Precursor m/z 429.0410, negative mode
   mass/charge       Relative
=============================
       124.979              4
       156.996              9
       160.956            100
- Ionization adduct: [M-H]-
- Which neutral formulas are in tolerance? C21H16Cl2N2O4 (-1.0 ppm), C18H20FO5PS2 (+2.1 ppm), C11H10F4N6O8 (-3.1 ppm), C14H21Cl2FN4O2S2 (+3.7 ppm), C16H17F2N4O2PS2 (-3.7 ppm); 174 CHNOPSFCl formulas within 5 ppm
- What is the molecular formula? C21H16Cl2N2O4
- Sum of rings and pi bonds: 14
- Output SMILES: Clc1ccc(OCC(=O)Nc2ccc3c(c2)N(C(=O)c2ccco2)CC3)c(Cl)c1
- Instrument: Orbitrap ID-X
- Collision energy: NCE 60
